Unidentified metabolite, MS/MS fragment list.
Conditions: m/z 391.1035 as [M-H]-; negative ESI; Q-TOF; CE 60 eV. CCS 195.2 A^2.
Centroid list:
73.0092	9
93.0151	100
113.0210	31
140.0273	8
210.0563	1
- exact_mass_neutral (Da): 392.1103
- MolecularFormula: C20H19ClF2N2O2
- Write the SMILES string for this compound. Cc1c(Cl)cccc1NC(=O)C1CCN(C(=O)c2ccc(F)cc2F)CC1
